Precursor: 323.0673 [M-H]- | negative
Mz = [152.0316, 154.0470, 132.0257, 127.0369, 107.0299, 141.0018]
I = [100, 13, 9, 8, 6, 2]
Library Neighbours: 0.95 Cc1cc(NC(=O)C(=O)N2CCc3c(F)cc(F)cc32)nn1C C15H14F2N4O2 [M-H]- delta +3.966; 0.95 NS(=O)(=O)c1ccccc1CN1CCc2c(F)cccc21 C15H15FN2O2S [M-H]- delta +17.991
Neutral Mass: 324.0744
Candidate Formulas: C15H14F2N2O2S (+0.5 ppm), C17H12F4O2 (-8.5 ppm), C13H22ClO3PS (+9.2 ppm), C7H15F3N4O5S (+9.4 ppm), C9H14ClF5N4O (-9.4 ppm); 90 CHNOPSFCl formulas within 10 ppm
Formula: C15H14F2N2O2S
Groups: aniline nitrogen, sulfonamide, benzene ring, aryl fluoride
Smiles: NS(=O)(=O)c1ccccc1CN1CCc2c(F)cc(F)cc21
Instrument: Bruker timsTOF Pro 2
Collision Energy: 60 eV
Ccs: 171.2
